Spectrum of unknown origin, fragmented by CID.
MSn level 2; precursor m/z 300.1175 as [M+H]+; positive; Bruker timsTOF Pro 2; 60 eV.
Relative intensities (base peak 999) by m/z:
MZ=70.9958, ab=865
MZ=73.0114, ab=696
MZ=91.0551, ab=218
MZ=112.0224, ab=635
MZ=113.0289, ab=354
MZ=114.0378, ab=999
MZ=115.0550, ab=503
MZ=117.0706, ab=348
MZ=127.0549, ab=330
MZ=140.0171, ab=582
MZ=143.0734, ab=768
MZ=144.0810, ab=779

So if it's [M+H]+, the molecule itself is 300.1175 - 1.0073 = 299.1102 Da.
Formula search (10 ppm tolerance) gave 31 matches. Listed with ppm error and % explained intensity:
C13H18FN3O2S -0.5 ppm, 100%
C14H22NO2PS -2.2 ppm, 100%
C8H19ClFN7S +2.4 ppm, 97%
C16H17N3OS +3.3 ppm, 100%
C13H21N3OS2 -8.0 ppm, 95%
Tie-break: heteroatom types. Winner C16H17N3OS (+3.3 ppm, RDBE 10); runner-up C13H18FN3O2S needs more element kinds.
What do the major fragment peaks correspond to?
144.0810 C10H10N+, loss of C6H8N2OS
143.0734 C10H9N+, loss of C6H9N2OS
140.0171 C6H6NOS+, loss of C10H12N2
114.0378 C5H8NS+, loss of C11H10N2O
112.0224 C5H6NS+, loss of C11H12N2O
The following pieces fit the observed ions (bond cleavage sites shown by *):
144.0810 *CCc1c[nH]c2ccccc12
143.0734 *CCc1c[nH]c2ccccc12
140.0171 *C(=O)c1sc(C)nc1C
114.0378 *c1sc(C)nc1C
Solution: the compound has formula C16H17N3OS and SMILES Cc1nc(C)c(C(=O)NCCc2c[nH]c3ccccc23)s1.
